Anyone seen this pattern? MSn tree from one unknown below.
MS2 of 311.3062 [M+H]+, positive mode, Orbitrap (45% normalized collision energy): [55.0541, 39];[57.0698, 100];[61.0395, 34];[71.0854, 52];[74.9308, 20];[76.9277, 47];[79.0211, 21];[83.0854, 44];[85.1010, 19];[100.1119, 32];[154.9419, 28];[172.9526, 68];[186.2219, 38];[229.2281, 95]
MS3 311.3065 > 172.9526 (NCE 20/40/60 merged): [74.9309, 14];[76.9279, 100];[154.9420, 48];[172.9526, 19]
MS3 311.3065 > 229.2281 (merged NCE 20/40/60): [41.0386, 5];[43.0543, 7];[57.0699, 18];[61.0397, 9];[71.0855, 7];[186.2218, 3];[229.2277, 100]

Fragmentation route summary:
C19H39N2O+ -(C6H10)-> C13H29N2O+
- Molecular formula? C19H38N2O
- Which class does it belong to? Organic acids and derivatives > Organic carbonic acids and derivatives > Ureas
- Suggested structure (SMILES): CCCCCCCCCCCCNC(=O)NC1CCCCC1
- Name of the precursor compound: 1-cyclohexyl-3-dodecylurea
